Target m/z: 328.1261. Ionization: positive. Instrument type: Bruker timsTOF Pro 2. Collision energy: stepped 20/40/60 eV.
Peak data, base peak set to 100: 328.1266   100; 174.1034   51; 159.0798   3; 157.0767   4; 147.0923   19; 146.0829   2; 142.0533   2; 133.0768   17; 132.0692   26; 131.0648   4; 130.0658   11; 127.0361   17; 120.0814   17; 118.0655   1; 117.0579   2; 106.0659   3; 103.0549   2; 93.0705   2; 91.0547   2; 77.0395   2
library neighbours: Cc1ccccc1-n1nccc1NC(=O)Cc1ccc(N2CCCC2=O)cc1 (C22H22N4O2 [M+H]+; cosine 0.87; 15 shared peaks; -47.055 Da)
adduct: [M+H]+
neutral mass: 327.1183
formula: C18H15F2N3O
fragments: 127.0361 C7H5F2+
smiles: Cc1ccccc1-n1nccc1NC(=O)Cc1ccc(F)cc1F
